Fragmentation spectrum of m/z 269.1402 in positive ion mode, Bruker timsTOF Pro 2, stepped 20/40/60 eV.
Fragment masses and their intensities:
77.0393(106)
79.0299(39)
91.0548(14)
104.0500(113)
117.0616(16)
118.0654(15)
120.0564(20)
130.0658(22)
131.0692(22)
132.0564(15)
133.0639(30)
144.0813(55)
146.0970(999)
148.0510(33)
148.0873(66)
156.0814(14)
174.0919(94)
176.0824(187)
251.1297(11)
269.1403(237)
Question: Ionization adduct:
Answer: [M+H]+
Question: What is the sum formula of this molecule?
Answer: C15H16N4O
Question: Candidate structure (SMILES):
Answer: O=C1C(Nc2cnccn2)CCCN1c1ccccc1
